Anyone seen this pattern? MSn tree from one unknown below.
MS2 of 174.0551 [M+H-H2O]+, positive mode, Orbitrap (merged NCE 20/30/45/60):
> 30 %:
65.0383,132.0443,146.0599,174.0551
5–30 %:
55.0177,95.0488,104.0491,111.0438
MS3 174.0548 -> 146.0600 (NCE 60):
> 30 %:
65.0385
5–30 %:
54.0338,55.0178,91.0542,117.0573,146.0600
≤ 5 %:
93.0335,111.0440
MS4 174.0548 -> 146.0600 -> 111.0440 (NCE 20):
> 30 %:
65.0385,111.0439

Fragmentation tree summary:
C10H8NO2+ -(CO)-> C9H8NO+
Molecular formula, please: C10H9NO3. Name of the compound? 3-(1,3-benzoxazol-2-yl)propanoic acid. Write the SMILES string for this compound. O=C(O)CCc1nc2ccccc2o1.
